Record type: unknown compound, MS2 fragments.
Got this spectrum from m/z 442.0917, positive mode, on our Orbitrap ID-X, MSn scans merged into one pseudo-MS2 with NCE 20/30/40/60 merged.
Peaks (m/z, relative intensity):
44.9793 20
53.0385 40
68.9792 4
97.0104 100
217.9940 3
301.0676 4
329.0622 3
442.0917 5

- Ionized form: [M+H]+
- Neutral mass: 441.0851
- Note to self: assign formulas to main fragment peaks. 329.0622 C13H17N2O4S2+, 301.0676 C12H17N2O3S2+, 97.0104 C5H5S+, 53.0385 C4H5+
- Molecular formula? C18H23N3O4S3
- Unsaturation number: 9
- What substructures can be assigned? amide; sulfonamide; piperidine; thiophene
- Compound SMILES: CN(C)C(=O)c1csc(S(=O)(=O)N2CCC(C(=O)NCc3cccs3)CC2)c1
- Known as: 1-{[4-(DIMETHYLCARBAMOYL)THIOPHEN-2-YL]SULFONYL}-N-[(THIOPHEN-2-YL)METHYL]PIPERIDINE-4-CARBOXAMIDE
